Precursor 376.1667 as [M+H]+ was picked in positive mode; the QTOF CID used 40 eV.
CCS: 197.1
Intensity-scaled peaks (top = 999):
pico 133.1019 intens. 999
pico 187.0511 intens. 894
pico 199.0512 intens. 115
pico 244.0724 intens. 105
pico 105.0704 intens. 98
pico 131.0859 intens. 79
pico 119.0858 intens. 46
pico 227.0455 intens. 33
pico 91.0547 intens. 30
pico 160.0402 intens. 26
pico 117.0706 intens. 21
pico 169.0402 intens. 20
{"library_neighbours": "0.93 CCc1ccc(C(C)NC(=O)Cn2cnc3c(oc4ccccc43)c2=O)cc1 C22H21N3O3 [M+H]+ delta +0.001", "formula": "C22H21N3O3", "fragments": "244.0724 C12H10N3O3+; 199.0512 C11H7N2O2+; 187.0511 C10H7N2O2+; 133.1019 C10H13+; 105.0704 C8H9+", "diagnostic_ions": "91.0547 = benzyl/tropylium", "smiles": "Cc1ccc(C)c(C(C)NC(=O)Cn2cnc3c(oc4ccccc43)c2=O)c1"}
